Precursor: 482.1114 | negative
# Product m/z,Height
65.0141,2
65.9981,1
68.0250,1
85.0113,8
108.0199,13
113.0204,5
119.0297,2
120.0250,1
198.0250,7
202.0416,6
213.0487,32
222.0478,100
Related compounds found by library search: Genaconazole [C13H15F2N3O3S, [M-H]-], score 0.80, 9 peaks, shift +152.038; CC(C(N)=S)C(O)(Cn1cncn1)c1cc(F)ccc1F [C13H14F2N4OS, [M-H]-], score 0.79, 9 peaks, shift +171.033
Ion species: [M+HCOO]-
What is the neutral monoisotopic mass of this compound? 437.1122
Which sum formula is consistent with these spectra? C22H17F2N5OS
Tentative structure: CC(c1nc(-c2ccc(C#N)cc2)cs1)C(O)(Cn1cncn1)c1cc(F)ccc1F
Name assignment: Isavuconazole
Instrument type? Orbitrap ID-X
Energy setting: stepped or merged NCE 15/20/60
